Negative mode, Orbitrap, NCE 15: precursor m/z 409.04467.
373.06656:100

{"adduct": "[M+Cl]-", "candidate_formulas": "C13H25Cl2N2O2PS (+0.3 ppm), C15H14ClF3N4O2 (-1.3 ppm), C9H19Cl2F3N4O4 (+4.6 ppm); 85 CHNOPSFCl formulas within 5 ppm", "formula": "C15H14ClF3N4O2", "rdbe": "9", "smiles": "Cc1[nH]c2c(N3CCOC(CO)C3)c(C#N)c(C(F)(F)F)nc2c1Cl"}
